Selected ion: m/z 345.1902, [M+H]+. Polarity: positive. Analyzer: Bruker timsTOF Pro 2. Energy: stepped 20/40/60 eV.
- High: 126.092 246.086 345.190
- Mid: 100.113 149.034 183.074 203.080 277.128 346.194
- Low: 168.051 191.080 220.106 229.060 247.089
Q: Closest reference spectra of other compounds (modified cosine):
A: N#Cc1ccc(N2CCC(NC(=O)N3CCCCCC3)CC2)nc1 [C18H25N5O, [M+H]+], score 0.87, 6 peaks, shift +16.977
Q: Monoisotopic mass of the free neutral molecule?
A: 344.1824
Q: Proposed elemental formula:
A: C16H23F3N4O
Q: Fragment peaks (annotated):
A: 246.086 C10H11F3N3O+; 203.080 C9H10F3N2+; 149.034 C5H4F3N2+; 126.092 C7H12NO+; 100.113 C6H14N+
Q: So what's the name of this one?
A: N-cyclopentyl-N-methyl-3-[5-(trifluoromethyl)-1H-imidazol-2-yl]piperidine-1-carboxamide
Q: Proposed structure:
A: CN(C(=O)N1CCCC(c2ncc(C(F)(F)F)[nH]2)C1)C1CCCC1
